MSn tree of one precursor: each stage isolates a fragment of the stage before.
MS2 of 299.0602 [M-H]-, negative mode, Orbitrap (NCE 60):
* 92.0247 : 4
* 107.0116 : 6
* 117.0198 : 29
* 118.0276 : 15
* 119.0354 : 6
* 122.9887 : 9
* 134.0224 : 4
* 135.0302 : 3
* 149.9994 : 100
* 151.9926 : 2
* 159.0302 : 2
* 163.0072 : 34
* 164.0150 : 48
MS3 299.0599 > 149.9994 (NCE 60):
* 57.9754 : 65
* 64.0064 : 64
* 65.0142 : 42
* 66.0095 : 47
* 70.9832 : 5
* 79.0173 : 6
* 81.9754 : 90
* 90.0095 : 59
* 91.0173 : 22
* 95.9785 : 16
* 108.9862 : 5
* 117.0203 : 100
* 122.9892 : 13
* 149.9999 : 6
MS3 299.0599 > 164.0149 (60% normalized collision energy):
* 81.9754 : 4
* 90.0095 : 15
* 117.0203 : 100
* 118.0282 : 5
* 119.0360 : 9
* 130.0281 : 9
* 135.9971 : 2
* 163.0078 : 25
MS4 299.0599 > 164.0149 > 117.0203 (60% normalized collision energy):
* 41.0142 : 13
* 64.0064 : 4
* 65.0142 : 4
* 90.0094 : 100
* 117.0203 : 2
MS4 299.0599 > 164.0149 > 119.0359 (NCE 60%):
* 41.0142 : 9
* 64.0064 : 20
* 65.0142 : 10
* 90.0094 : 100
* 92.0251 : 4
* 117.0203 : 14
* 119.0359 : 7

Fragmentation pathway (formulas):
C14H11N4O2S- -(C9H9O2)-> C5H2N4S-
- Predicted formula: C14H12N4O2S
- Any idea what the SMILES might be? COc1ccc(C(=O)CSc2ncnc3nc[nH]c23)cc1
